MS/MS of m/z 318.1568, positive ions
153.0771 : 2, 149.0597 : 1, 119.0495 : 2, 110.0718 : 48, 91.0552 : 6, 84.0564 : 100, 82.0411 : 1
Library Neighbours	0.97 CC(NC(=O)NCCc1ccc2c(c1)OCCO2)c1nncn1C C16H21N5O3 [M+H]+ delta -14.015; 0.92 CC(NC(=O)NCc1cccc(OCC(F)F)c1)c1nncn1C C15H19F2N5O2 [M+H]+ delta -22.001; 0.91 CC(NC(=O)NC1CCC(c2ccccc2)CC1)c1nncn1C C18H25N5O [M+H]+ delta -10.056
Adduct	[M+H]+
Formula	C15H19N5O3
Fragments	110.0718 C5H8N3+; 91.0552 C7H7+; 84.0564 C3H6N3+
Groups	urea, benzene ring
Smiles	c12cc(CCNC(=O)NC(C)c3nncn3C)ccc1OCO2
Instrument	Bruker timsTOF Pro 2
Collision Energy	60 eV
Ccs	164.0
